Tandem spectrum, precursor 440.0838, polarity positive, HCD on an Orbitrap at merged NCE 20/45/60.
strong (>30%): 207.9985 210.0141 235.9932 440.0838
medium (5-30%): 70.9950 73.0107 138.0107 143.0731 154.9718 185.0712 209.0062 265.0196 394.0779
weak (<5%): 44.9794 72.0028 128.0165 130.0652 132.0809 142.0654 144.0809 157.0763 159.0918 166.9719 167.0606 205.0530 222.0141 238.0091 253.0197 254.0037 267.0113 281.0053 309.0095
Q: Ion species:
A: [M+H]+
Q: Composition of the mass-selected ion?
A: C22H19ClN3O3S+
Q: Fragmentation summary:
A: 235.9932 C11H7ClNOS+, 210.0141 C10H9ClNS+, 207.9985 C10H7ClNS+, 185.0712 C11H9N2O+, 143.0731 C10H9N+
Q: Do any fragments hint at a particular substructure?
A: 159.0918 = tryptophan immonium, 130.0652 = indolylmethyl (quinolinium)
Q: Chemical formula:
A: C22H18ClN3O3S
Q: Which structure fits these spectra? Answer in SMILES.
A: Cc1nc(-c2ccccc2Cl)sc1C(=O)NC(Cc1c[nH]c2ccccc12)C(=O)O
